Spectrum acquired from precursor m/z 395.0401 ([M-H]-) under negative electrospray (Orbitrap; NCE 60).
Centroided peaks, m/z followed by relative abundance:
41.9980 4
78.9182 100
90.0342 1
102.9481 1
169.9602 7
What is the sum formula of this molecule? C20H17BrN2O2. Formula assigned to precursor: C20H16BrN2O2-. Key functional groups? amide, alcohol, aniline nitrogen, benzene ring, aryl bromide. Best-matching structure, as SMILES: O=C(NNc1ccccc1Br)C(O)(c1ccccc1)c1ccccc1.
